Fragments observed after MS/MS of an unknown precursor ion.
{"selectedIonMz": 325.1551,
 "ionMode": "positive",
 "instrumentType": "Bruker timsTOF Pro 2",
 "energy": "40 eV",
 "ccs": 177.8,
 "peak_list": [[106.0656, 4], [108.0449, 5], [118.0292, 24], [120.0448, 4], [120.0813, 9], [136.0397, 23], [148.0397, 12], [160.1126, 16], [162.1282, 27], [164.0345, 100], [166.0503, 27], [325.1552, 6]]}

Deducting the [M+H]+ adduct from the precursor gives 325.1551 - 1.0073 = 324.1478 Da.
How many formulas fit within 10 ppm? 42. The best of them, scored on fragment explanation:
C19H20N2O3 +1.3 ppm, 100%
C14H23F3N2OS -1.5 ppm, 68%
C17H22F2N2S +2.0 ppm, 73%
C16H21FN2O4 -2.2 ppm, 100%
C16H24N2O3S -9.1 ppm, 100%
Parsimony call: C19H20N2O3 (+1.3 ppm, RDBE 11) beats C16H21FN2O4, which covers the fragments equally but needs more heteroatom kinds.
Observed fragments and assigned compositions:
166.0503 C8H8NO3+, loss of C11H13N
164.0345 C8H6NO3+, loss of C11H15N
162.1282 C11H16N+, loss of C8H5NO3
160.1126 C11H14N+, loss of C8H7NO3
148.0397 C8H6NO2+, loss of C11H15NO
136.0397 C7H6NO2+, loss of C12H15NO
120.0813 C8H10N+, loss of C11H11NO3
118.0292 C7H4NO+, loss of C12H17NO2
108.0449 C6H6NO+, loss of C13H15NO2
Here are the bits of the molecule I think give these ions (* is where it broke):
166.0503 *C(=O)c1cncc(C(=O)O)c1C
164.0345 *C(=O)c1cncc(C(=O)O)c1C
162.1282 *N1CCCC(C)c2ccccc21
160.1126 *N1CCCC(C)c2ccccc21
The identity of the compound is Cc1c(C(=O)O)cncc1C(=O)N1CCCC(C)c2ccccc21, formula C19H20N2O3.
